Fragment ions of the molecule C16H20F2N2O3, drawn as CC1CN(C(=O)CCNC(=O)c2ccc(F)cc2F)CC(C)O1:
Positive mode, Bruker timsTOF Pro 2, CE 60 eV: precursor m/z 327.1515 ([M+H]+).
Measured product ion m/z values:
ABUNDANT, > 30 %: 141.015 [C7H3F2O+]
LESS ABUNDANT, 5–30 %: 98.097 [C6H12N+] 113.020 [C6H3F2+]
Ion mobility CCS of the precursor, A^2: 177.1
